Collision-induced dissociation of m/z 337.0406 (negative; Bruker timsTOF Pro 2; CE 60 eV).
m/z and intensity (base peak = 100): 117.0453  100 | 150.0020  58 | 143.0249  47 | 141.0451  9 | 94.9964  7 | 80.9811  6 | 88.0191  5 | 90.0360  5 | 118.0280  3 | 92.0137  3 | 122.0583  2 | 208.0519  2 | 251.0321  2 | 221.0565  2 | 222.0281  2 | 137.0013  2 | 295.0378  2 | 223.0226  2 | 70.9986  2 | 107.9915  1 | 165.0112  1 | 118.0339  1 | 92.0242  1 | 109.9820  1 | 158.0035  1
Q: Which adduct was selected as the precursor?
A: [M-H]-
Q: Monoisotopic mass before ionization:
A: 338.0474
Q: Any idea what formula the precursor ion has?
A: C16H9N4O3S-
Q: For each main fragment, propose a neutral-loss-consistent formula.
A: 150.0020 C7H4NOS-, 143.0249 C8H3N2O-, 117.0453 C7H5N2-, 90.0360 C6H4N-, 88.0191 C6H2N-
Q: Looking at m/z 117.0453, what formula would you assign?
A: C7H5N2-
Q: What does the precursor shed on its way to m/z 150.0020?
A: C9H5N3O2
Q: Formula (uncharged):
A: C16H10N4O3S
Q: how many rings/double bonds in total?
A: 14
Q: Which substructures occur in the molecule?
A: amide; benzene ring; furan; thiazole
Q: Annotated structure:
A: O=C(Nc1cccc(-c2nnco2)c1)c1csc(-c2ccoc2)n1
